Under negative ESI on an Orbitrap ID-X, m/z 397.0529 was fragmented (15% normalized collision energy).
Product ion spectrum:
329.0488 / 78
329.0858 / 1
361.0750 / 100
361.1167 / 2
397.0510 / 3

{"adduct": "[M+Cl]-", "neutral_mass": "362.0833", "formula": "C18H16ClFN2O3", "fragments": "361.0750 C18H15ClFN2O3-, 329.0488 C17H11ClFN2O2-", "groups": "amide; methoxy; carbamate; benzene ring; aryl fluoride; aryl chloride", "smiles": "COC(=O)N1CCc2ccccc2C1C(=O)Nc1ccc(F)c(Cl)c1"}
